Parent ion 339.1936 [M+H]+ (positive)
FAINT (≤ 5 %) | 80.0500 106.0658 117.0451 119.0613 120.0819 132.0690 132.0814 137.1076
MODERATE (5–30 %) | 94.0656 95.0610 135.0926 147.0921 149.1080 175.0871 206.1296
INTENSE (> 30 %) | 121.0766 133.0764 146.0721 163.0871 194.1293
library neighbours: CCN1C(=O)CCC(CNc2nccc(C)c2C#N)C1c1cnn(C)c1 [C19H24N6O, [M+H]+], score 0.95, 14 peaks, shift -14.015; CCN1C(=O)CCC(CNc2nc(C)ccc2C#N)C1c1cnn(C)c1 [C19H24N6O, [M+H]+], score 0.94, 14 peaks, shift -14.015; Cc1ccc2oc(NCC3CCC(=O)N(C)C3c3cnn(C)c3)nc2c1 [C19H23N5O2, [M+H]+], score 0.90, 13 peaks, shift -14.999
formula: C18H22N6O
fragments: 194.1293 C10H16N3O+, 163.0871 C9H11N2O+, 146.0721 C8H8N3+, 133.0764 C8H9N2+, 121.0766 C7H9N2+
rdbe: 11
smiles: Cc1ccnc(NCC2CCC(=O)N(C)C2c2cnn(C)c2)c1C#N
instrument: Bruker timsTOF Pro 2
collision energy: 40 eV
ccs: 182.8
